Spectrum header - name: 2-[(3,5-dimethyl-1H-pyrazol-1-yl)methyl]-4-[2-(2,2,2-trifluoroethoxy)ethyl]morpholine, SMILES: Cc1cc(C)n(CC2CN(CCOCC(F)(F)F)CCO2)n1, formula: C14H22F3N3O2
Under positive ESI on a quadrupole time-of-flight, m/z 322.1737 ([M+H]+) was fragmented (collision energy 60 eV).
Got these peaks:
68.049:4[C4H6N+] 70.065:4[C4H8N+] 79.054:5 80.050:4[C5H6N+] 82.065:9[C5H8N+] 83.011:10[C2H2F3+] 94.065:8[C6H8N+] 95.061:7[C5H7N2+] 97.076:18[C5H9N2+] 98.060:4[C5H8NO+] 108.081:6[C7H10N+] 109.076:79[C6H9N2+] 123.092:10 127.037:29[C4H6F3O+] 135.092:70 151.088:4 153.103:100 170.079:5[C6H11F3NO+] 182.079:3[C7H11F3NO+] 184.095:5[C7H13F3NO+]
